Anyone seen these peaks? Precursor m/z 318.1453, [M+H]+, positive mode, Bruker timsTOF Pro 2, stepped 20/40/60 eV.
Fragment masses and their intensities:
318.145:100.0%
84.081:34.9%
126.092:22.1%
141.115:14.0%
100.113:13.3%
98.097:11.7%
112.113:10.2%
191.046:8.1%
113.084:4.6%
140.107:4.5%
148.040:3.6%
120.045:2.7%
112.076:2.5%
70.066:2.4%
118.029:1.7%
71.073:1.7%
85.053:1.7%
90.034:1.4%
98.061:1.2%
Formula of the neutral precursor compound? C16H19N3O4. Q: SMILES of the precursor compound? CC1CCN(C(=O)COc2ccc3oc(C(N)=O)nc3c2)CC1.
